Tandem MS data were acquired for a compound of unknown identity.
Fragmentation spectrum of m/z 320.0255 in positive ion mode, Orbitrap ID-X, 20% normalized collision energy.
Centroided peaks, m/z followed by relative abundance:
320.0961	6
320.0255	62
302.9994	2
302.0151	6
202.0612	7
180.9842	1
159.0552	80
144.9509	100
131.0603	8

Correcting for [M+H]+, the parent compound comes out at 320.0255 - 1.0073 = 319.0182 Da.
Exam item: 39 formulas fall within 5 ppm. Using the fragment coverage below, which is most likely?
C14H10ClN3O2S 0.0 ppm, 100%
C13H10N3O3PS +0.5 ppm, 100%
C6H12Cl2FN7OS -0.9 ppm, 99%
C10H11FN3O4PS -3.0 ppm, 97%
C11H11ClFN3O3S -3.6 ppm, 96%
C13H10N3O3PS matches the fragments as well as C14H10ClN3O2S; still, the formula is C14H10ClN3O2S (0.0 ppm, RDBE 11).
Assign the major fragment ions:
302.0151 C14H9ClN3OS+, loss of water (H2O)
202.0612 C10H8N3O2+, loss of C4H3ClS
159.0552 C9H7N2O+, loss of C5H4ClNOS
144.9509 C5H2ClOS+, loss of C9H9N3O
131.0603 C8H7N2+, loss of C6H4ClNO2S
All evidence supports C14H10ClN3O2S with the connectivity O=C(NCc1nccnc1-c1ccoc1)c1ccc(Cl)s1.
